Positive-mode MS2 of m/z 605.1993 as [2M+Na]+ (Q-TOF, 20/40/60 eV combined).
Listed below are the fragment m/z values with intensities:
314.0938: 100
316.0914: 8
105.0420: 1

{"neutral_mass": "291.1041", "formula": "C14H17N3O2S", "smiles": "Cn1cnc(S(=O)(=O)N2CCCCc3ccccc32)c1", "name": "1-[(1-methyl-1H-imidazol-4-yl)sulfonyl]-2,3,4,5-tetrahydro-1H-1-benzazepine"}
